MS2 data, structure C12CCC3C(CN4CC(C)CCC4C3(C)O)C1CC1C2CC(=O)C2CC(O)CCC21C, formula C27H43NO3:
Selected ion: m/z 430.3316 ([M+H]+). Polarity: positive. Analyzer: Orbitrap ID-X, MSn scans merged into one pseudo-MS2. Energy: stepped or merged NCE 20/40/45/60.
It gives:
Mass:
55.0542; 68.0494; 69.0699; 96.0807; 138.1276; 412.3215; 430.3318
Relative:
47; 25; 31; 69; 309; 978; 999
ion:
C4H7+; C4H6N+; C5H9+; C6H10N+; C9H16N+; C27H42NO2+; C27H44NO3+
